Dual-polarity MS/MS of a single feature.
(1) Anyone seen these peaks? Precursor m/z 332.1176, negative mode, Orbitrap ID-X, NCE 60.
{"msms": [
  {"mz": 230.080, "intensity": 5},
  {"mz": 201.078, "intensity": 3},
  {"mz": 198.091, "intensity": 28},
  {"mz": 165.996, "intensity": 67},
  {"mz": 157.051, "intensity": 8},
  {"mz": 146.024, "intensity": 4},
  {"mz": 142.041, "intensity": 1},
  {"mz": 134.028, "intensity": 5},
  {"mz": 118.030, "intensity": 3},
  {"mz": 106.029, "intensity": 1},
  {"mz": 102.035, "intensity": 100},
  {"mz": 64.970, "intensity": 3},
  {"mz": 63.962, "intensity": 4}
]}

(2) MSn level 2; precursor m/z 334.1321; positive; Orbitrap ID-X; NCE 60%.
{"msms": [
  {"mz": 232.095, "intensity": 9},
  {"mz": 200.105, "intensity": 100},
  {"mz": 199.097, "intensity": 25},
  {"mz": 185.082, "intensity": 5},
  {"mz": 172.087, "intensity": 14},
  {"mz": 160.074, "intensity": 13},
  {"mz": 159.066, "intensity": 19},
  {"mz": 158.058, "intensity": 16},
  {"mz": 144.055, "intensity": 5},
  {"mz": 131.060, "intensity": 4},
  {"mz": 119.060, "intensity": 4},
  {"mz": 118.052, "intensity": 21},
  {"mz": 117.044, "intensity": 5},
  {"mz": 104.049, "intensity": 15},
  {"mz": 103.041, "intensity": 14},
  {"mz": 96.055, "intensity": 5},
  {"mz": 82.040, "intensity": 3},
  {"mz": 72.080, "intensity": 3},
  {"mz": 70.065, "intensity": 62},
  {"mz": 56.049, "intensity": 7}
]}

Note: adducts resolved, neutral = 333.1249 from 332.1176 as [M-H]-; 333.1248 from 334.1321 as [M+H]+.
What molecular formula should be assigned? C15H19N5O2S. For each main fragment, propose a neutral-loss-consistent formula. from the [M-H]- precursor, 198.091 C11H10N4-, 165.996 C7H4NO2S-, 157.051 C8H5N4-, 134.028 C4H8NO2S-, 63.962 O2S-. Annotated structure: C=CCNc1n[nH]c(-c2cccc(S(=O)(=O)N3CCCC3)c2)n1.
